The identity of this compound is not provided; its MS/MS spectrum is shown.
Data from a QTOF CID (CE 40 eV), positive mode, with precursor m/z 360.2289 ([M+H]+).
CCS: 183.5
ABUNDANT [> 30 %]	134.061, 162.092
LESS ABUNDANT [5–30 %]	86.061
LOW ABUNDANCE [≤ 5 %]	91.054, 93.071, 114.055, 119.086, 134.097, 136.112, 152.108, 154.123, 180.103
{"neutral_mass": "359.2209", "precursor_ion": "C20H30N3O3+", "fragments": "180.103 C10H14NO2+, 162.092 C10H12NO+, 154.123 C9H16NO+, 134.061 C8H8NO+, 119.086 C9H11+, 86.061 C4H8NO+", "formula": "C20H29N3O3", "rdbe": "8", "groups": "amide; piperidine", "smiles": "NC(=O)C1CCC(C2CCN(C(=O)c3ccn(C)c3C3CCC3)CC2)O1", "name": "(2R,5S)-5-[1-(2-cyclobutyl-1-methyl-1H-pyrrole-3-carbonyl)piperidin-4-yl]oxolane-2-carboxamide"}
